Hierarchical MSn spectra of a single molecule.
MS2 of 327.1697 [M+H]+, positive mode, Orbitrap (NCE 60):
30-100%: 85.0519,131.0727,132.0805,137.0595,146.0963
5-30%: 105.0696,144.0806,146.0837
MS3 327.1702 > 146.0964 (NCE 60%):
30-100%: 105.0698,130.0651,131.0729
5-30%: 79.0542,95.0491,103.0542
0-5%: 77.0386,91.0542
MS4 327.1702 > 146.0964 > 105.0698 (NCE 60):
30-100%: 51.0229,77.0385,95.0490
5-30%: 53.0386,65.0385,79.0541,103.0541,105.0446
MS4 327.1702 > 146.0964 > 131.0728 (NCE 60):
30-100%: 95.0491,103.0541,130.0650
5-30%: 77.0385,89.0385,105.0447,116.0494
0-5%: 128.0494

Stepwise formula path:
C19H23N2O3+ -(C9H11NO3)-> C10H12N+ -(C2H3N)-> C8H9+
C19H23N2O3+ -(C9H11NO3)-> C10H12N+ -(CH3)-> C9H9N+
formula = C19H22N2O3
smiles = CN1CCN(C(=O)COc2cccc(OC)c2)Cc2ccccc21
